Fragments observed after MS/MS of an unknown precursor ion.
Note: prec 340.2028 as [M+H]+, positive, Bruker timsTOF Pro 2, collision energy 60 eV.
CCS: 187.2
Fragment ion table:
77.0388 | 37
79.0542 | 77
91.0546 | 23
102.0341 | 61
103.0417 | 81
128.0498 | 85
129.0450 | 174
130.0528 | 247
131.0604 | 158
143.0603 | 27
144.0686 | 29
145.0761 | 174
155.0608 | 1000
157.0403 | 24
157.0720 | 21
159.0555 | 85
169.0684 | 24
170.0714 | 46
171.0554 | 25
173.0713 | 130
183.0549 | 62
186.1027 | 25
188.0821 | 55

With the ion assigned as [M+H]+, the free molecule has mass 340.2028 - 1.0073 = 339.1955.
10 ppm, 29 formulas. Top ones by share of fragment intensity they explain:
C13H25N9S +0.5 ppm, 45%
C11H27FN7O2P +2.2 ppm, 63%
C20H25N3O2 +2.5 ppm, 98%
C13H22FN9O +7.0 ppm, 55%
Selected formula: C20H25N3O2 (error +2.5 ppm, RDBE 10).
My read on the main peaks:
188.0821 C10H10N3O+, loss of C10H16O
183.0549 C11H7N2O+, loss of C9H19NO
170.0714 C10H8N3+, loss of C10H18O2
159.0555 C9H7N2O+, loss of C11H19NO
131.0604 C8H7N2+, loss of C12H19NO2
130.0528 C8H6N2+, loss of C12H20NO2
129.0450 C8H5N2+, loss of C12H21NO2
103.0417 C7H5N+, loss of C13H21N2O2
79.0542 C6H7+, loss of C14H19N3O2
Best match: CCOC1CC(N(C)C(=O)c2ccnc3ccncc23)C12CCCC2 [C20H25N3O2]
